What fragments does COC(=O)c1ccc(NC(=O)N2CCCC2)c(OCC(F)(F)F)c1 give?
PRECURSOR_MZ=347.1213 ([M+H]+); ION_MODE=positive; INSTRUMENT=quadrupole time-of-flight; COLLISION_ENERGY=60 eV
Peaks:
BEGIN PEAKS
(70.0653, 15%) (C4H8N+)
(72.0810, 64%) (C4H10N+)
(77.0378, 4%) (C6H5+)
(98.0604, 100%) (C5H8NO+)
(106.0288, 9%)
(120.0442, 9%) (C7H6NO+)
(134.0184, 3%)
(134.0239, 13%) (C7H4NO2+)
(135.0320, 15%) (C7H5NO2+)
(136.0395, 17%) (C7H6NO2+)
(150.0554, 4%) (C8H8NO2+)
(162.0190, 46%) (C8H4NO3+)
(173.0354, 9%)
(176.0131, 6%)
(178.0497, 45%) (C9H8NO3+)
(204.0118, 5%)
END PEAKS
CCS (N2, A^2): 175.8
